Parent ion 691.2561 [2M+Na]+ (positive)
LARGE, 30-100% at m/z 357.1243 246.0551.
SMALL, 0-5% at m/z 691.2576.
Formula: C17H19FN2O4
Groups: carboxylic acid; amide; lactam; benzene ring; aryl fluoride
Smiles: CC(C(=O)O)N(C(=O)C1CCN(c2ccc(F)cc2)C1=O)C1CC1
Instrument: Bruker timsTOF Pro 2
Collision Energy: 20/40/60 eV combined
Ccs: 245.9
